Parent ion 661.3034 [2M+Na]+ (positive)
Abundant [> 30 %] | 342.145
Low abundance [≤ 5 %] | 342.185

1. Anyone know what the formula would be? C13H25N3O4S
2. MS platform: Bruker timsTOF Pro 2
3. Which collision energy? 20 eV
4. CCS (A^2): 240.3
